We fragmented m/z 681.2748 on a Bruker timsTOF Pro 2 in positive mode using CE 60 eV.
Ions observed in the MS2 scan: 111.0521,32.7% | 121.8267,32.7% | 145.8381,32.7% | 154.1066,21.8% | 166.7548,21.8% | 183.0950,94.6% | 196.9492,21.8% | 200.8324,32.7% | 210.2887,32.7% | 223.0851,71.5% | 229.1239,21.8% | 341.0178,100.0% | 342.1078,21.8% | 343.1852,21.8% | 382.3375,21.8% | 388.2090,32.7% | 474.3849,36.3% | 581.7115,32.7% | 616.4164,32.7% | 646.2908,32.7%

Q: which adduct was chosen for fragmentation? [2M+Na]+. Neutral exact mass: 329.1439. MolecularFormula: C16H21F2NO4. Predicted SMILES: COc1cccc(C(=O)NC2CC(OC(C)C)C2)c1OC(F)F.
